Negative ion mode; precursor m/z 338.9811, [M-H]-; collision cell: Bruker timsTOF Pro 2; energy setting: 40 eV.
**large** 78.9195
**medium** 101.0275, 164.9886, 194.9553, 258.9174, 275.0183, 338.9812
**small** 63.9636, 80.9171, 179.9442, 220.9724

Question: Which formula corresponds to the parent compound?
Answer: C13H13BrN2O2S
Question: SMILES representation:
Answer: c1(C#N)cc(Br)cc(S(=O)(=O)NC2CC3CC3C2)c1
